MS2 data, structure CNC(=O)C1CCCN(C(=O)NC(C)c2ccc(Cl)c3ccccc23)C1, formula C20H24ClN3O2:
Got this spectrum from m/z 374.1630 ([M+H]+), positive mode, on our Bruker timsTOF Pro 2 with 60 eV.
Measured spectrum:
# HIGH, > 30 %
153.0704 [C12H9+]	154.0782 [C12H10+]
# MID, 5–30 %
84.0808 [C5H10N+]	112.0763 [C6H10NO+]	152.0627 [C12H8+]	189.0471 [C12H10Cl+]
# LOW, ≤ 5 %
141.1027 [C7H13N2O+]	151.0543 [C12H7+]
CCS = 190.5
